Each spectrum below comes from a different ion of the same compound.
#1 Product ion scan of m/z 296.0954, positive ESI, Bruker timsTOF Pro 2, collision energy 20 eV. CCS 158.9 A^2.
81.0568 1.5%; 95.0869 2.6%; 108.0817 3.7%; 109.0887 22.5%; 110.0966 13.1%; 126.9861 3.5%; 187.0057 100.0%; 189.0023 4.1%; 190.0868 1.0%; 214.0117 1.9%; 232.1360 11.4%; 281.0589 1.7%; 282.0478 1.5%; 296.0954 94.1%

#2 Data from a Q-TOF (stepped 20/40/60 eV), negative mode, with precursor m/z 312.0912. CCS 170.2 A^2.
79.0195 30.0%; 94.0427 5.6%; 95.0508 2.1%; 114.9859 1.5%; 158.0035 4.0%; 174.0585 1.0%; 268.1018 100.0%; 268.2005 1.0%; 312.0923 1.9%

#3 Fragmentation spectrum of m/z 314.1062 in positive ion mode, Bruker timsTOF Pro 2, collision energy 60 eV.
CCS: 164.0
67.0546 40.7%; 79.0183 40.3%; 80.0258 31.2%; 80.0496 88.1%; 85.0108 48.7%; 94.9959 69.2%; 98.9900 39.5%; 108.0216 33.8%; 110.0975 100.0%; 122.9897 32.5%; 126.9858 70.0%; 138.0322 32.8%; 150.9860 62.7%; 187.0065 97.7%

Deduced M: 313.0987 from 296.0954 as [M+H-H2O]+, 313.0985 from 312.0912 as [M-H]-, 313.0989 from 314.1062 as [M+H]+.
Elemental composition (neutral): C14H19NO5S. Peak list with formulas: from the [M-H]- precursor, 268.1018 C13H18NO3S-, 158.0035 C6H6O3S-, 94.0427 C6H6O-, 79.0195 C5H3O-. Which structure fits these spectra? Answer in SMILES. Cc1oc(C)c(S(=O)(=O)N2CC3CCCC3C2)c1C(=O)O.
